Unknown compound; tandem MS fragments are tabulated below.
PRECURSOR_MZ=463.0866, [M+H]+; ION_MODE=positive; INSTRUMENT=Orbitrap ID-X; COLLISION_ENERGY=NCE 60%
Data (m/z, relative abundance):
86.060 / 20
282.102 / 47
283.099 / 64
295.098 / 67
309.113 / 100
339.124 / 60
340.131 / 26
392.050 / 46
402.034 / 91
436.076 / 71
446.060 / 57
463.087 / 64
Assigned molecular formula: C22H19BrN6O. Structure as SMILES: N1(c2ccc(-c3cc(-c4cccc(Br)c4)c4c(N)ncnc4n3)cn2)CCOCC1.
